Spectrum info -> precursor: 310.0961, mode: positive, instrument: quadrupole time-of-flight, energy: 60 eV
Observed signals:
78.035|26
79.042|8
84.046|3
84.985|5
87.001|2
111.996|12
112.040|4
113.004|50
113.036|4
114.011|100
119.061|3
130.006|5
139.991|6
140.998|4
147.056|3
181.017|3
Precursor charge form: [M+H]+. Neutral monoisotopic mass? 309.0880. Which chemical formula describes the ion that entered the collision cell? C14H17ClN3O3+. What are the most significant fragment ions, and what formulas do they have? 139.991 C6H3ClNO+; 119.061 C7H7N2+; 114.011 C5H5ClN+; 112.040 C5H6NO2+; 111.996 C5H3ClN+; 84.046 C4H6NO+; 79.042 C5H5N+; 78.035 C5H4N+. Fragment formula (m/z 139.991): C6H3ClNO+. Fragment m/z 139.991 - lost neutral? C8H14N2O2. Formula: C14H16ClN3O3. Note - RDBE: 8. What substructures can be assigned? amide; imide; pyridine; aryl chloride. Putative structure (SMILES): CCCN(C(=O)c1ccncc1Cl)C1CC(=O)N(C)C1=O.
